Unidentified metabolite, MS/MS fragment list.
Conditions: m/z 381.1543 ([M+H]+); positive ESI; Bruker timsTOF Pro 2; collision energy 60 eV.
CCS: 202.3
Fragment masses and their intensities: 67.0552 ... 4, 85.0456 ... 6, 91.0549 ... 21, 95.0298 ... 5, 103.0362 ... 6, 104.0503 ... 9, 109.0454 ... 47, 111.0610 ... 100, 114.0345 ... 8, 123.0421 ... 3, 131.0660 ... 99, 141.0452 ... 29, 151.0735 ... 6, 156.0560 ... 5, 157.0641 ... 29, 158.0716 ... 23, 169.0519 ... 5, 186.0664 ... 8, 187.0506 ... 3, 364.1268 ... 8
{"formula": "C18H19F3N4O2", "smiles": "C(F)(F)(F)C1CCC(C(=O)Nc2ccc(-n3ccc(C(N)=O)n3)cc2)CC1"}
